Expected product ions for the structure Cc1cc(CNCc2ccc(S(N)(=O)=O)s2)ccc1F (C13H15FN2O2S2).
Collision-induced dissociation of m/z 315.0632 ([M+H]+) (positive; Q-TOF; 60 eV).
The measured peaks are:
strong (>30%): 123.061 [C8H8F+]
medium (5-30%): 77.039 [C6H5+] 85.011 [C4H5S+] 97.046 [C6H6F+] 103.055 [C8H7+] 112.022 [C5H6NS+]
weak (<5%): 94.995 [C5H3S+] 95.030 [C6H4F+] 101.039 [C8H5+] 102.047 [C8H6+] 113.006 121.045 [C8H6F+]
Ion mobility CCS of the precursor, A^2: 176.8
